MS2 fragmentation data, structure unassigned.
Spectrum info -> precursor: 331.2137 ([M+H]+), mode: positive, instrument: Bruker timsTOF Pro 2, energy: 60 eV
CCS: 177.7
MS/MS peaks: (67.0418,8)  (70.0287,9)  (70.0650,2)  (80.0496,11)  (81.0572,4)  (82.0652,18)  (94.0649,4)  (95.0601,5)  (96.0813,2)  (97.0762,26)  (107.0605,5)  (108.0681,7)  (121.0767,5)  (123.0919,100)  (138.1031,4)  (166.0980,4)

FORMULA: C18H26N4O2
SMILES: Cc1cccc(OC(C)CNC(=O)NC(C)c2cn(C)nc2C)c1
